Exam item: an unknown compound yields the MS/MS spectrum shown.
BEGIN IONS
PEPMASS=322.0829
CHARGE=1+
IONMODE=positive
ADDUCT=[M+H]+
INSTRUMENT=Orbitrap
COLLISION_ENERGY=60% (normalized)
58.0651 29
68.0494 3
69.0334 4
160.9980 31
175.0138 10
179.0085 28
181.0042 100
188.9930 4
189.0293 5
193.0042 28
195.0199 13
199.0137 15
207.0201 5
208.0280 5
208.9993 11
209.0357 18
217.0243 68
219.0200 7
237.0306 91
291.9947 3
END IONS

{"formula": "C12H14F3N3O2S", "smiles": "C1(NC(=O)C2CN(c3nc(C(F)(F)F)cs3)CCO2)CC1"}
